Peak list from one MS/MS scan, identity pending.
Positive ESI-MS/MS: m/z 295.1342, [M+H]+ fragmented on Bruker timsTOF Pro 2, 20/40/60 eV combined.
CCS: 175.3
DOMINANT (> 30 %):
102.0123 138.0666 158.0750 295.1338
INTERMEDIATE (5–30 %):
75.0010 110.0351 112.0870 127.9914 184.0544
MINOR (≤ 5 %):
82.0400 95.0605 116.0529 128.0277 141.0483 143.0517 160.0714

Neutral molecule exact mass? 294.1263. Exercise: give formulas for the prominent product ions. 184.0544 C7H10N3OS+, 158.0750 C6H12N3S+, 138.0666 C6H8N3O+, 127.9914 C3H2N3OS+, 112.0870 C5H10N3+, 110.0351 C4H4N3O+, 102.0123 C2H4N3S+, 95.0605 C5H7N2+. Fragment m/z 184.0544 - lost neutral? C5H9N3. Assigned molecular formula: C12H18N6OS. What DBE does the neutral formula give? 7. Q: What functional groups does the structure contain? urea, pyrazole. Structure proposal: CCn1cc(NC(=O)Nc2nnc(C(C)(C)C)s2)cn1. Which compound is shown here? 1-(5-tert-butyl-1,3,4-thiadiazol-2-yl)-3-(1-ethyl-1H-pyrazol-4-yl)urea.
